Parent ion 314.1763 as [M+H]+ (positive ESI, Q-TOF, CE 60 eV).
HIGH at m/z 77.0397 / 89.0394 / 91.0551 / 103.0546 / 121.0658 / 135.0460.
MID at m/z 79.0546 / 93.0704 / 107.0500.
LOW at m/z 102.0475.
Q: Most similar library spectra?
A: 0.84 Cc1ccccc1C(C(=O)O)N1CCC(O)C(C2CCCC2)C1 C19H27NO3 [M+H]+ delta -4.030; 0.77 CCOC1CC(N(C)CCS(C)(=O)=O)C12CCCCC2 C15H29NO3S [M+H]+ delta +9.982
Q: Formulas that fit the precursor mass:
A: C19H23NO3 (+3.9 ppm), C17H20FN5 (-4.0 ppm), C13H24N5O2P (+7.2 ppm), C9H27N7OS2 (-9.0 ppm); 25 CHNOPSFCl formulas within 10 ppm
Q: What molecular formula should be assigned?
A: C19H23NO3
Q: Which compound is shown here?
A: 4-(hydroxymethyl)-N-{2-[4-(propan-2-yloxy)phenyl]ethyl}benzamide
Q: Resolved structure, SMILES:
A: CC(C)Oc1ccc(CCNC(=O)c2ccc(CO)cc2)cc1
